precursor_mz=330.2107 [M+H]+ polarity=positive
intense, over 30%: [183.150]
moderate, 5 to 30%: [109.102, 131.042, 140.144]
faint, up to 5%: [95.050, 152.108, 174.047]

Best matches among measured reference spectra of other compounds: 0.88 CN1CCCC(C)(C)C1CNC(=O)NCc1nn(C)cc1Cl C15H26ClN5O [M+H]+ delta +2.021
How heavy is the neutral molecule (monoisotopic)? 329.2027
Formula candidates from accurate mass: C15H25F2N5O (+2.1 ppm), C13H30F2N3O2P (-2.9 ppm), C17H31NO3S (+2.9 ppm); 14 CHNOPSFCl formulas within 10 ppm
Suggest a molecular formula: C15H25F2N5O
What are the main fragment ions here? 183.150 C10H19N2O+; 174.047 C6H6F2N3O+; 140.144 C9H18N+; 131.042 C5H5F2N2+; 109.102 C8H13+
Elucidated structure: CN1CCCC(C)(C)C1CNC(=O)NCc1nccn1C(F)F
Which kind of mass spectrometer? Bruker timsTOF Pro 2
Energy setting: 40 eV
CCS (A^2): 174.9
